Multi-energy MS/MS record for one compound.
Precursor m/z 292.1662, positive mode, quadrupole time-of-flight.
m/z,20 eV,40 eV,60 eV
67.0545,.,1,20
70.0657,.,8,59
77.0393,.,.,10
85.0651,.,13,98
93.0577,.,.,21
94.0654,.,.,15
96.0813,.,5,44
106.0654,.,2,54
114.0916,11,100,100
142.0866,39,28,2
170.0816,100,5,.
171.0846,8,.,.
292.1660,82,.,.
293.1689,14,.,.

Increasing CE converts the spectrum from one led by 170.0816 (C8H12NO3+) to one led by 114.0916 (C6H12NO+).
1. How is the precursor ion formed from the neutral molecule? [M+H]+
2. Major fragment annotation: 170.0816 C8H12NO3+, 142.0866 C7H12NO2+, 114.0916 C6H12NO+, 106.0654 C7H8N+, 96.0813 C6H10N+, 94.0654 C6H8N+, 93.0577 C6H7N+, 85.0651 C5H9O+
3. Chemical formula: C15H21N3O3
4. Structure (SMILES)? O=C(CN1CCCCC(O)C1=O)NCCc1cccnc1
